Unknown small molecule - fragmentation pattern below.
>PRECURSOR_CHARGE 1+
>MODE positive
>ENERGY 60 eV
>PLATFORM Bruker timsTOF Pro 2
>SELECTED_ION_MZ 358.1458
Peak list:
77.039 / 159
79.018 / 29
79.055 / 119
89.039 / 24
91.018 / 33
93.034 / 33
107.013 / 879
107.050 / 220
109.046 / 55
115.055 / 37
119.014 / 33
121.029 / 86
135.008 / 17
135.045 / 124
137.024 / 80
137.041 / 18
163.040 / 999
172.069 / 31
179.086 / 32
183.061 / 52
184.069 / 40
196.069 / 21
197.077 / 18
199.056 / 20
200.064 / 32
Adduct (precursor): [M+H]+. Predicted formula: C20H20FNO4. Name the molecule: 4-(2,3-dihydro-1,4-benzodioxine-5-carbonyl)-2-(4-fluoro-3-methylphenyl)morpholine. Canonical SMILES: Cc1cc(C2CN(C(=O)c3cccc4c3OCCO4)CCO2)ccc1F.
